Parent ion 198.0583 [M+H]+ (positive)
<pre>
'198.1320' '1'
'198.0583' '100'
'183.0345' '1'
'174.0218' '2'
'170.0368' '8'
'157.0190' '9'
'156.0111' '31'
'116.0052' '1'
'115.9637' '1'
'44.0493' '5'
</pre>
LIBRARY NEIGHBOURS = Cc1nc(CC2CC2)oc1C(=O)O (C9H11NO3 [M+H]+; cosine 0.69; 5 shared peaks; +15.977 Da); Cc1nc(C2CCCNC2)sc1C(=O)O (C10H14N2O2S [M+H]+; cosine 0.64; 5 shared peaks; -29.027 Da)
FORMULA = C9H11NO2S
FRAGMENTS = 157.0190 C6H7NO2S+; 156.0111 C6H6NO2S+
SMILES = Cc1nc(CC2CC2)sc1C(=O)O
INSTRUMENT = Orbitrap ID-X
COLLISION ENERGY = NCE 20%
